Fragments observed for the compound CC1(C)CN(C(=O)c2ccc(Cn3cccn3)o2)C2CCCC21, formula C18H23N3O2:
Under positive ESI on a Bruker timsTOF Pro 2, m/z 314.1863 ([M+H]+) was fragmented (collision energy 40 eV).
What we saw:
81.0339 (100) C5H5O+
81.0704 (3) C6H9+
96.0450 (4) C5H6NO+
108.0449 (5) C6H6NO+
109.1017 (6) C8H13+
123.1174 (3) C9H15+
138.1285 (5) C9H16N+
166.1240 (2) C10H16NO+
218.1550 (43) C14H20NO+
231.1260 (3) C14H17NO2+
246.1499 (20) C15H20NO2+
